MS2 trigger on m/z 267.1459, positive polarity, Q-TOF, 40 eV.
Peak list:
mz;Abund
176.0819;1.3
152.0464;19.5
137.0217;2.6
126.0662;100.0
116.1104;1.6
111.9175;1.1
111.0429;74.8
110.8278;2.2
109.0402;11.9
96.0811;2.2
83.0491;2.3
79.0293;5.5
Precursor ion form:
[M+H]+
Proposed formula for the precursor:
C12H19N4O3+
Which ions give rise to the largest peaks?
152.0464 C6H6N3O2+; 126.0662 C5H8N3O+; 111.0429 C6H7O2+; 109.0402 C5H5N2O+; 79.0293 C4H3N2+
Formula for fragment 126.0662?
C5H8N3O+
Formula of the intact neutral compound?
C12H18N4O3
What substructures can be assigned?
methoxy; urea; pyrimidine
In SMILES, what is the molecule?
n1cncc(OC)c1NC(=O)NCC1(C)CCOC1
